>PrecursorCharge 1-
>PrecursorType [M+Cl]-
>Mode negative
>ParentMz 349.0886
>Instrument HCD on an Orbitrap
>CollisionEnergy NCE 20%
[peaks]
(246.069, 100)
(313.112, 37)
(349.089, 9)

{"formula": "C16H18N4OS", "smiles": "O=C(CC(c1ccsc1)n1cccc1)NCCc1cnc[nH]1"}
